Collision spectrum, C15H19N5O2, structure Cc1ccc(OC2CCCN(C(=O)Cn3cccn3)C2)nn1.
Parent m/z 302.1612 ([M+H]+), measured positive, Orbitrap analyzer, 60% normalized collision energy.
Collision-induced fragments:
(67.0539, 10) = C5H7+
(81.0443, 100) = C4H5N2+
(82.0647, 6) = C5H8N+
(84.0804, 31) = C5H10N+
(96.0804, 16) = C6H10N+
(109.0397, 3) = C5H5N2O+
(138.0658, 8) = C6H8N3O+
